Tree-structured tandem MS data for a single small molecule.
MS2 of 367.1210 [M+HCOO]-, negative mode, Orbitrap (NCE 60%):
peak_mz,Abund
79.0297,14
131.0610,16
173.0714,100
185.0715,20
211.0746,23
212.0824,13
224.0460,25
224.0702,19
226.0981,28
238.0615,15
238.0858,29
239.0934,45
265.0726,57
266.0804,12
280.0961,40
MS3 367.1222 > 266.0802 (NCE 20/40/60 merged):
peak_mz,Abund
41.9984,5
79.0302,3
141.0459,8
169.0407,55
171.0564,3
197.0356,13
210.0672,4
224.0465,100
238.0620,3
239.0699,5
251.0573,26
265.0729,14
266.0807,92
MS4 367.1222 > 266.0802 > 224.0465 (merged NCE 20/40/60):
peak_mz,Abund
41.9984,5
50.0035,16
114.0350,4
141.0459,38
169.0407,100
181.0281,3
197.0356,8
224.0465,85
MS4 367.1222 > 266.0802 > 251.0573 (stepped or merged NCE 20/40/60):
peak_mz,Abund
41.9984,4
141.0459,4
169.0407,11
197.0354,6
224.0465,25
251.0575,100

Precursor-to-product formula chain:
C16H17F2N4O4- -(C2H7F2O2)-> C14H10N4O2- -(C2H4N)-> C12H6N3O2-
C16H17F2N4O4- -(C2H7F2O2)-> C14H10N4O2- -(CH3)-> C13H7N4O2-
1. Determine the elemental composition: C15H16F2N4O2
2. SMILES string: CC(=O)Nc1cc(C(=O)Nc2cnn(C)c2C(F)F)ccc1C
